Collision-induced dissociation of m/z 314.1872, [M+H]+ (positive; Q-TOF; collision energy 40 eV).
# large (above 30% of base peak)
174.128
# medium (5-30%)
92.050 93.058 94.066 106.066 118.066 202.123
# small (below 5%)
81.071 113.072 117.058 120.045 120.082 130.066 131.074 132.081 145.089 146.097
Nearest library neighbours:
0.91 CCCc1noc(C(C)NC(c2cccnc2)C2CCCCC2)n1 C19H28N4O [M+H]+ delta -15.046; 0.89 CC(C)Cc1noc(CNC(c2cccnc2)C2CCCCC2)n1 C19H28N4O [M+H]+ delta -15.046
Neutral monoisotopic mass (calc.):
313.1790
Possible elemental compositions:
C18H23N3O2 (+2.9 ppm), C13H29FNO4P (-6.1 ppm), C15H24F5N (-9.5 ppm); 26 CHNOPSFCl formulas within 10 ppm
Identify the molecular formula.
C18H23N3O2
Major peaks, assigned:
202.123 C13H16NO+; 174.128 C12H16N+; 106.066 C7H8N+; 94.066 C6H8N+; 92.050 C6H6N+
functional_groups:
amide, pyridine
Tentative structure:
c1(CNC(=O)C(c2cccnc2)C2CCCCC2)cc(C)on1
What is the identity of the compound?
2-cyclohexyl-N-[(5-methyl-1,2-oxazol-3-yl)methyl]-2-(pyridin-3-yl)acetamide
